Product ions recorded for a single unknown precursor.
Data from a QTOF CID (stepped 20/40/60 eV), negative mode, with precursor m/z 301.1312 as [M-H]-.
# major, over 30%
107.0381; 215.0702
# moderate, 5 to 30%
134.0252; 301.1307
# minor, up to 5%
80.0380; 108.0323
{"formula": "C15H18N4O3", "groups": "amide, benzene ring, imidazole", "smiles": "CN(C)C(=O)COc1ccc(NC(=O)c2c[nH]c(C)n2)cc1"}
